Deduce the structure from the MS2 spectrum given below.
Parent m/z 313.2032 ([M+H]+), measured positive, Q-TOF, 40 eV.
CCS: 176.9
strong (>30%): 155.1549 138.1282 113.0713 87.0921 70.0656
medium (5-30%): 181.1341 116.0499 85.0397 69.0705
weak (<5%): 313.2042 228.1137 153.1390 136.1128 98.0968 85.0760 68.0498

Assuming [M+H]+, what neutral mass results? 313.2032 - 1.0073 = 312.1959 Da.
With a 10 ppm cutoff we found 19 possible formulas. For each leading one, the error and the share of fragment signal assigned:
C15H25FN4O2 -0.7 ppm, 93%
C16H29N2O2P -2.4 ppm, 93%
C18H24N4O +2.9 ppm, 98%
Taking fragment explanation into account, C18H24N4O ranks highest (+2.9 ppm; RDBE 9).
So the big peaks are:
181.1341 C10H17N2O+, loss of C8H8N2
155.1549 C9H19N2+, loss of C9H6N2O
138.1282 C9H16N+, loss of C9H9N3O
116.0499 C8H6N+, loss of C10H19N3O
113.0713 C5H9N2O+, loss of C13H16N2
87.0921 C4H11N2+, loss of C14H14N2O
85.0397 C3H5N2O+, loss of C15H20N2
70.0656 C4H8N+, loss of C14H17N3O; pyrrolinium (proline/pyrrolidine immonium)
69.0705 C5H9+, loss of C13H16N4O
Substructure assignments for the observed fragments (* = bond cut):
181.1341 *C(=O)NC1CCN(C2CCCC2)C1
155.1549 *NC1CCN(C2CCCC2)C1
138.1282 *C1CCN(C2CCCC2)C1
116.0499 *Cc1cccc(C#N)c1
The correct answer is 1-[(3-cyanophenyl)methyl]-3-(1-cyclopentylpyrrolidin-3-yl)urea, C18H24N4O, SMILES N#Cc1cccc(CNC(=O)NC2CCN(C3CCCC3)C2)c1.
